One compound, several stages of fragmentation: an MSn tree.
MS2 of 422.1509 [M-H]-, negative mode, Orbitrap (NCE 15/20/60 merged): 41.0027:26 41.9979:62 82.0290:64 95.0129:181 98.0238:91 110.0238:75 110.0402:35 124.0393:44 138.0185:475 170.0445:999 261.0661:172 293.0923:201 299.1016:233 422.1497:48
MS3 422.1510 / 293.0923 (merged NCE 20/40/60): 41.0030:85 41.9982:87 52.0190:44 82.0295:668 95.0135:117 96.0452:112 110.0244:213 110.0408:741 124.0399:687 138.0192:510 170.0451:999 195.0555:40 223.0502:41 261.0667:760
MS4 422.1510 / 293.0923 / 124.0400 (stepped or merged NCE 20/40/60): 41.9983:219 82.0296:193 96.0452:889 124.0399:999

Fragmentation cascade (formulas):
C23H21FN3O4-, minus C6H8FNO gives C17H13N2O3-, minus C11H7NO gives C6H6NO2-
FORMULA: C23H22FN3O4
NAME: EiM08-09419
SMILES: COC(=O)C(Cc1c[nH]c2ccccc12)NC(=O)C1CC(=O)N(c2ccccc2F)C1
